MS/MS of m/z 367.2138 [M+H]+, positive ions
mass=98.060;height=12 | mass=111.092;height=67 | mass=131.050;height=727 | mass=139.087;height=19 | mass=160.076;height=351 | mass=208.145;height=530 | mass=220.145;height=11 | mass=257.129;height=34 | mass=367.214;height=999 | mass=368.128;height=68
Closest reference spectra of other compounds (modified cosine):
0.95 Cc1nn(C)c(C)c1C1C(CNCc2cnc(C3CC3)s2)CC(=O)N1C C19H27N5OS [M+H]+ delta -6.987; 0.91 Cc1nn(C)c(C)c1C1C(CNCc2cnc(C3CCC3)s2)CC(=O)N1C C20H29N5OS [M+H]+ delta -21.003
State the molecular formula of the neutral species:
C21H26N4O2
Fragment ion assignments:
208.145 C11H18N3O+, 160.076 C10H10NO+, 131.050 C9H7O+
What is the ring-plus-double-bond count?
11
Structural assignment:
Cc1nn(C)c(C)c1C1C(CNCc2cc3ccccc3o2)CC(=O)N1C
MS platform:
Bruker timsTOF Pro 2
CE:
20 eV
Collision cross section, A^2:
181.6
